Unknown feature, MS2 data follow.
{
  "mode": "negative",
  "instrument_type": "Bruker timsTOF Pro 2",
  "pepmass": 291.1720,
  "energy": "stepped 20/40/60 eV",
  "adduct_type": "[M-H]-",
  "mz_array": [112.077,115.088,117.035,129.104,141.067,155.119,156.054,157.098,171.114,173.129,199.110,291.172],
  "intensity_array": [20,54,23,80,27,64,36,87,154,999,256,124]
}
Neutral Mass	292.1787
Precursor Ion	C16H23N2O3-
Fragments	199.110 C9H15N2O3-; 173.129 C8H17N2O2-; 171.114 C8H15N2O2-; 157.098 C7H13N2O2-; 129.104 C6H13N2O-
Neutral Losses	C7H8 (toluene) to 199.110
Formula	C16H24N2O3
Rdbe	6
Groups	amide; alcohol; benzene ring
Smiles	CCCC(NC(=O)Cc1ccccc1)C(=O)NCC(C)O
Name	N-[(2S)-2-hydroxypropyl]-2-(2-phenylacetamido)pentanamide
